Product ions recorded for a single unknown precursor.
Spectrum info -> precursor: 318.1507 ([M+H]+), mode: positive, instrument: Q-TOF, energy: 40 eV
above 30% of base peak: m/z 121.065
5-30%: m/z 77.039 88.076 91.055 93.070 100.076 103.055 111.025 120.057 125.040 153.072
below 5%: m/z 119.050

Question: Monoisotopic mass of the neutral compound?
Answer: 317.1427
Question: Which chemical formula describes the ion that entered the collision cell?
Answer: C18H21FNO3+
Question: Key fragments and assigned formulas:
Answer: 153.072 C9H10FO+, 125.040 C7H6FO+, 121.065 C8H9O+, 120.057 C8H8O+, 111.025 C6H4FO+, 103.055 C8H7+, 100.076 C5H10NO+, 93.070 C7H9+
Question: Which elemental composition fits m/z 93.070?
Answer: C7H9+
Question: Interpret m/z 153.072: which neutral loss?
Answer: C9H11NO2
Question: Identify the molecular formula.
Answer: C18H20FNO3
Question: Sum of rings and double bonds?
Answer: 9
Question: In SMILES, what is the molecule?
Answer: CCC(Oc1ccccc1F)C(=O)NCCc1ccccc1O
